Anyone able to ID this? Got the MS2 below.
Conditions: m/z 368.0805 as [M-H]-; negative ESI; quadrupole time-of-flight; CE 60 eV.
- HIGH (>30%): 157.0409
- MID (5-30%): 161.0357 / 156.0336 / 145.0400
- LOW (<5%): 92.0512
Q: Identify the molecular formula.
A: C19H16ClN3O3
Q: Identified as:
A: 3-[2-(5-chloro-1,2,3,4-tetrahydroisoquinolin-2-yl)-2-oxoethyl]-1,2,3,4-tetrahydroquinazoline-2,4-dione
Q: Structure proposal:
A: O=C(Cn1c(=O)[nH]c2ccccc2c1=O)N1CCc2c(Cl)cccc2C1
